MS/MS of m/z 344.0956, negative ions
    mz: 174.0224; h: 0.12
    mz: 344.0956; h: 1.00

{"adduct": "[M-H]-", "formula": "C18H19NO4S", "smiles": "Cc1cc(S(=O)(=O)NC(=O)C2CC23CCc2ccccc23)c(C)o1", "instrument": "Orbitrap ID-X", "collision_energy": "20% (normalized)"}
